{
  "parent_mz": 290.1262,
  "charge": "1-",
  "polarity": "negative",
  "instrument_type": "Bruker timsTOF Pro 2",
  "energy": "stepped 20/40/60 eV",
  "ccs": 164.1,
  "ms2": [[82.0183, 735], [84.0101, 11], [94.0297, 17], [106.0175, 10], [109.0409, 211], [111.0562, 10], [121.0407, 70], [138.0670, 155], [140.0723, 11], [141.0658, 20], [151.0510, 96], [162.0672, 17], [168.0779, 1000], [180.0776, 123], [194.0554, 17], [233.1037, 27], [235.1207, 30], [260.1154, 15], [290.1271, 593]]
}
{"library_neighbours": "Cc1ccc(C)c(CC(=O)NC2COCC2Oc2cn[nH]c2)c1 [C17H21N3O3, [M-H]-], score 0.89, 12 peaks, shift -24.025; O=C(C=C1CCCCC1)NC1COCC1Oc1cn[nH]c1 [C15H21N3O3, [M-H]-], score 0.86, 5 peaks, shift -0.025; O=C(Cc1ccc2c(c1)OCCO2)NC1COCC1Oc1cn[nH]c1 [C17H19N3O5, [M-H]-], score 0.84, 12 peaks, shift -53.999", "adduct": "[M-H]-", "formula": "C13H17N5O3", "groups": "amide, pyrazole", "smiles": "O1CC(NC(=O)Cc2ccn(C)n2)C(Oc2cn[nH]c2)C1", "name": "2-(1-methyl-1H-pyrazol-3-yl)-N-[(3S,4S)-4-(1H-pyrazol-4-yloxy)oxolan-3-yl]acetamide"}
